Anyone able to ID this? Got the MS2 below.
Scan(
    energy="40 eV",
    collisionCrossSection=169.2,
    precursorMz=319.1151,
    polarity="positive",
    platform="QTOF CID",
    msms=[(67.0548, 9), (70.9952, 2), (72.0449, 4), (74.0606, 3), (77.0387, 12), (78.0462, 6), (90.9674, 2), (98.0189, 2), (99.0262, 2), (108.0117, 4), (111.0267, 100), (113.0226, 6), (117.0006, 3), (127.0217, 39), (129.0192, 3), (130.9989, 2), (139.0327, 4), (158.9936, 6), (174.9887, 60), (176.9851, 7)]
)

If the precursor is [M+H]+, then M = 319.1151 - 1.0073 = 318.1078 Da.
We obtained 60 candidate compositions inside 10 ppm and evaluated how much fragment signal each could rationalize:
C11H16F2N6OS +1.2 ppm, 92%
C13H22N2O3S2 +2.0 ppm, 97%
C10H15FN6O5 -3.1 ppm, 68%
C11H19N4O5P -4.7 ppm, 68%
C14H15FN6S +4.8 ppm, 74%
Peak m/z 130.9989 is consistent with C5H7S2+, a subformula of C13H22N2O3S2 but not of C11H16F2N6OS.
The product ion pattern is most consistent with C13H22N2O3S2 (mass error +2.0 ppm, RDBE 4).
Here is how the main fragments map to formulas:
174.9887 C6H7O2S2+, loss of C7H16N2O
158.9936 C6H7OS2+, loss of C7H16N2O2
111.0267 C6H7S+, loss of C7H16N2O3S
72.0449 C3H6NO+, loss of C10H17NO2S2
67.0548 C5H7+, loss of C8H16N2O3S2
Fragmentation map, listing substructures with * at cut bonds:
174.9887 *S(=O)(=O)c1cc(C)sc1C
111.0267 *c1cc(C)sc1C
72.0449 *C(=O)N(C)C
Answer: 2-(2,5-dimethylthiophene-3-sulfonamido)-N,N,3-trimethylbutanamide; C13H22N2O3S2; C(=O)(C(NS(=O)(=O)c1cc(C)sc1C)C(C)C)N(C)C
